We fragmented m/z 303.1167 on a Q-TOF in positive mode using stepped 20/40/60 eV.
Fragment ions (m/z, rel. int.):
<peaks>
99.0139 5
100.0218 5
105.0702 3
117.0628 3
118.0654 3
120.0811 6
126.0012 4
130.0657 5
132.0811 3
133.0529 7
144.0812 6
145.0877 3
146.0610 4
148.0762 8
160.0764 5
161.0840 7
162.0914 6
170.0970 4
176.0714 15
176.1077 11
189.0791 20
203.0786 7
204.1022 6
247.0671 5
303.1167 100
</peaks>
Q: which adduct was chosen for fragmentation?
[M+H]+
Main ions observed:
189.0791 C11H11NO2+; 176.1077 C11H14NO+; 176.0714 C10H10NO2+; 162.0914 C10H12NO+; 161.0840 C10H11NO+; 148.0762 C9H10NO+; 144.0812 C10H10N+; 133.0529 C8H7NO+
Loss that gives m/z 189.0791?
C5H8NS
What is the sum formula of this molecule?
C16H18N2O2S
Count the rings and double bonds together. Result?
9
Substructures:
amide; methoxy; benzene ring; thiazole
Identify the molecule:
8-methoxy-5-methyl-1-(2-methyl-1,3-thiazole-5-carbonyl)-1,2,3,4-tetrahydroquinoline
Best-matching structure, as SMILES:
COc1ccc(C)c2c1N(C(=O)c1cnc(C)s1)CCC2
